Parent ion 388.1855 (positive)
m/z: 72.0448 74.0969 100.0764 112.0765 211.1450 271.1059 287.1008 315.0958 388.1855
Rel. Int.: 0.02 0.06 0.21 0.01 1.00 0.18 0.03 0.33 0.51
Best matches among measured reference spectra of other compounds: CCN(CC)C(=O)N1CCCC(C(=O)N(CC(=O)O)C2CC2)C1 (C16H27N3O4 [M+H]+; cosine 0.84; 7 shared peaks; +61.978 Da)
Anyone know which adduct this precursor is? [M+H]+
Based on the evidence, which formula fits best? C18H24F3N3O3
Annotate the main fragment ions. 315.0958 C14H14F3N2O3+; 271.1059 C13H14F3N2O+; 100.0764 C5H10NO+; 74.0969 C4H12N+
What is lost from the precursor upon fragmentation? C4H11N (diethylamine) to 315.0958
Write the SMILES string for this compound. CCN(CC)C(=O)N1CCCC(C(=O)Nc2ccc(OC(F)(F)F)cc2)C1
Instrument: Bruker timsTOF Pro 2
Collision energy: 20 eV
CCS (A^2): 193.9
